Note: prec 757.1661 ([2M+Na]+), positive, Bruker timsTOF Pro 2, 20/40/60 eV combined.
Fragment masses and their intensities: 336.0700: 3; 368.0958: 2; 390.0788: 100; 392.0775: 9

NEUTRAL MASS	367.0890
FORMULA	C17H18FNO5S
SMILES	COCc1c(C(=O)NC2(C(=O)OC)CCOC2)sc2cccc(F)c12
